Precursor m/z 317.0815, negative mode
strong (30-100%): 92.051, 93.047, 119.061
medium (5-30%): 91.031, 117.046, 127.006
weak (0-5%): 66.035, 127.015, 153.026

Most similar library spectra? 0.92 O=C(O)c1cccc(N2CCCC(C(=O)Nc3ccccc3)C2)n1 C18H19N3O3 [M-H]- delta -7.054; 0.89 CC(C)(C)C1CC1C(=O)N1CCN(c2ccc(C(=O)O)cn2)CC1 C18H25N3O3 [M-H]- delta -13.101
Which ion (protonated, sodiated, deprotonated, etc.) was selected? [M-H]-
Monoisotopic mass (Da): 318.0884
Which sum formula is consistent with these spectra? C15H15ClN4O2
Enter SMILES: O=C(O)c1cccc(N2CCN(c3ccc(Cl)cn3)CC2)n1
MS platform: Bruker timsTOF Pro 2
CE: 60 eV
Collision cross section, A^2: 181.9
